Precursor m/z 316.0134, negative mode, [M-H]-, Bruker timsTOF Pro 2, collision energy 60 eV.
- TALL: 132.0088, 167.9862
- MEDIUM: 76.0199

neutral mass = 317.0203
formula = C14H8ClN3O4
smiles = O=c1oc2cc(Cl)ccc2n1Cc1nc(-c2ccco2)no1
